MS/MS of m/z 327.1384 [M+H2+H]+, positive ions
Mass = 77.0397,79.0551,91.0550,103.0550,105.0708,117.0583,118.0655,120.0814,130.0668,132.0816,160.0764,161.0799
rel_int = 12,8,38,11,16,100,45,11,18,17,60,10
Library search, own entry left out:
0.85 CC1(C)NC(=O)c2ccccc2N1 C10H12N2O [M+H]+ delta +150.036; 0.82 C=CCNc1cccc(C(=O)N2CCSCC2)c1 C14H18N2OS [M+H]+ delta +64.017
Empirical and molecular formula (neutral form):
C15H20N2O4S
Q: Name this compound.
2-cyano-3-methyl-N-[1-(oxolan-3-yloxy)propan-2-yl]benzene-1-sulfonamide
Structure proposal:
Cc1cccc(S(=O)(=O)NC(C)COC2CCOC2)c1C#N
MS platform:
Bruker timsTOF Pro 2
Energy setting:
60 eV
CCS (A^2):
178.9
